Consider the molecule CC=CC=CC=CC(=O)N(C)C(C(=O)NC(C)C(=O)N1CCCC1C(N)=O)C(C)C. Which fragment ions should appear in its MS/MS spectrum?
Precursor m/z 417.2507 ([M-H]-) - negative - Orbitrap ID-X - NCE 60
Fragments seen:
strong (>30%): 41.998 [CNO-] 87.056 [C3H7N2O-] 113.035 [C4H5N2O2-] 155.082 [C7H11N2O2-]
